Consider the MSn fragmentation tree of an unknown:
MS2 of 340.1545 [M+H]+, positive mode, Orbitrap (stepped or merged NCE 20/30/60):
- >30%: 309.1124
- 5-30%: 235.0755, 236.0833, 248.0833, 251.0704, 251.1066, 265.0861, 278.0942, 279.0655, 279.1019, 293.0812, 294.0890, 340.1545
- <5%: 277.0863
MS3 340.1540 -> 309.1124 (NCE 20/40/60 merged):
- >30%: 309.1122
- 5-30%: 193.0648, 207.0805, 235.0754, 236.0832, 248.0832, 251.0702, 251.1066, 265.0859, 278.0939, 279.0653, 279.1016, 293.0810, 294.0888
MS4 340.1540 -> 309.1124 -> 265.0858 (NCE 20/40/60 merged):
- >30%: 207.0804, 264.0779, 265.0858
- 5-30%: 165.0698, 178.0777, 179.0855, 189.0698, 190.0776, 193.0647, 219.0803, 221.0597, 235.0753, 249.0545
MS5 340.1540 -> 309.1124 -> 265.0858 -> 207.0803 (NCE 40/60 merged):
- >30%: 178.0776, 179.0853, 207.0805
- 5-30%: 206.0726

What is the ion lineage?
C20H22NO4+ -(CH5N)-> C19H17O4+ -(C2H4O)-> C17H13O3+ -(C2H2O2)-> C15H11O+
Formula	C20H21NO4
Class	Alkaloids and derivatives / Aporphines
Smiles	c1c2c3c(c4c1OCO4)-c1ccc(OC)c(OC)c1CC3N(C)CC2
Name	Crebanine
